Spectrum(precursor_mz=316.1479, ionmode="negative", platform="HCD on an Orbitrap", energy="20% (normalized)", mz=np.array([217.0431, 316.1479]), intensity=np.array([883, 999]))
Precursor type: [M-H]-
Give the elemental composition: C17H23N3OS
Give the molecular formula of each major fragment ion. 217.0431 C11H9N2OS-
If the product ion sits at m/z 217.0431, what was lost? C6H13N
Q: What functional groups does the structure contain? amide, thioether, benzene ring, imidazole
Annotation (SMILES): Cc1cc2nc(SCC(=O)N3CCCCCC3)[nH]c2cc1C
What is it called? 2-(1-azepanyl)-2-oxoethyl 5,6-dimethyl-1H-benzimidazol-2-yl sulfide
